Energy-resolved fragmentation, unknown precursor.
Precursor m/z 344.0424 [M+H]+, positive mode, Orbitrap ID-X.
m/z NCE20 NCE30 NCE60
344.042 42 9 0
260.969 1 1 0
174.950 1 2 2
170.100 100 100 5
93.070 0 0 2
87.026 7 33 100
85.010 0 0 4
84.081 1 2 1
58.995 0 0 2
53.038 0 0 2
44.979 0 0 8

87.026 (C4H7S+) becomes the base peak at high energy, while 170.100 (C9H16NS+) holds that role at low energy.
Formula: C13H18BrN3OS
Smiles: Brc1cnc(OC2CCN(C3CCSC3)CC2)nc1
